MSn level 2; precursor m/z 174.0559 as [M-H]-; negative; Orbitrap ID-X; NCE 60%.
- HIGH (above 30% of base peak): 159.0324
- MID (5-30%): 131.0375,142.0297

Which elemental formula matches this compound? C10H9NO2. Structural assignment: COc1c[nH]c(=O)c2ccccc12. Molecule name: 4-methoxy-2h-isoquinolin-1-one.
